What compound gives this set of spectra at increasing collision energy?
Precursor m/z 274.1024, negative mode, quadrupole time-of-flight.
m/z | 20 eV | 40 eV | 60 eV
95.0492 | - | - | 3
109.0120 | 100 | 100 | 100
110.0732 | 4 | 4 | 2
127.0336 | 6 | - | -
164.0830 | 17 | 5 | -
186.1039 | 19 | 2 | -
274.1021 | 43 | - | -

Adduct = [M-H]-
Fragments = 164.0830 C8H10N3O-, 109.0120 C6H5S-
Formula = C14H17N3OS
Smiles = Cc1cc(NC(=O)C(C)Sc2ccccc2)n(C)n1
Name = N-(1,3-dimethyl-1H-pyrazol-5-yl)-2-(phenylsulfanyl)propanamide
